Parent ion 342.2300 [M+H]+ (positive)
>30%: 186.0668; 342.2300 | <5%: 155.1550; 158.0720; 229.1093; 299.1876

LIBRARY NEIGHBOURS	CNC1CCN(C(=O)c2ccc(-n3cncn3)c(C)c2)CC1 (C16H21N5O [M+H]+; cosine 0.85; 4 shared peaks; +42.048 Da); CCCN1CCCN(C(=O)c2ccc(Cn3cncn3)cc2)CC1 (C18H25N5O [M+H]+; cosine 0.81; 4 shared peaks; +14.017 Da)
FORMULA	C19H27N5O
PRECURSOR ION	C19H28N5O+
SMILES	CC(C)CCN1CCN(C(=O)c2ccc(-c3ncn(C)n3)cc2)CC1
INSTRUMENT	Bruker timsTOF Pro 2
COLLISION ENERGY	20 eV
CCS	196.4
